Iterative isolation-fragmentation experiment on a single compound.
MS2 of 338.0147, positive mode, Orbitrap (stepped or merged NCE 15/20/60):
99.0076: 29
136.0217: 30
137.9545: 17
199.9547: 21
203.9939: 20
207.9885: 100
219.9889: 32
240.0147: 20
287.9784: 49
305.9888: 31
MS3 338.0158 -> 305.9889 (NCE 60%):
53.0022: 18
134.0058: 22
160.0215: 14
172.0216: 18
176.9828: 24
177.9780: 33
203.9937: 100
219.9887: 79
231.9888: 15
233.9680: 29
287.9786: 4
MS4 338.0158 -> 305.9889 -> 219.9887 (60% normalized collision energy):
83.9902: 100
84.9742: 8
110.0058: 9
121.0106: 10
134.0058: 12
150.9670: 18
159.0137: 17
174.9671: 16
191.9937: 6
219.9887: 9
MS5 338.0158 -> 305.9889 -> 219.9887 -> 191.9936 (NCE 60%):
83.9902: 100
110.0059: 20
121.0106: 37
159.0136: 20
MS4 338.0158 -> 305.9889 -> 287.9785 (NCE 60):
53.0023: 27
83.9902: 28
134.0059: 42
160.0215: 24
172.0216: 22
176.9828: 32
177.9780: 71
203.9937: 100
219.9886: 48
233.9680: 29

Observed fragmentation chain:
C14H12NO5S2+ -(CH4O)-> C13H8NO4S2+ -(C3H2O3)-> C10H6NOS2+ -(CO)-> C9H6NS2+
C14H12NO5S2+ -(CH4O)-> C13H8NO4S2+ -(H2O)-> C13H6NO3S2+
Question: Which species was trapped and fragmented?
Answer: [M+H]+
Question: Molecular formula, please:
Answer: C14H11NO5S2
Question: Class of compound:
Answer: Organoheterocyclic compounds / Bi- and oligothiophenes
Question: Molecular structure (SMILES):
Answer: COC(=O)c1sc(-c2cccs2)cc1NC(=O)C=CC(=O)O
